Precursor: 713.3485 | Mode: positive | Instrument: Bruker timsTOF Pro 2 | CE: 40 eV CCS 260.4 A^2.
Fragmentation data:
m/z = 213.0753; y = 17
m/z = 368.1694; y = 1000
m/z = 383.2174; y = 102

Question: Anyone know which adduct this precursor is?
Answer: [2M+Na]+
Question: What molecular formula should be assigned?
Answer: C17H23N5O3
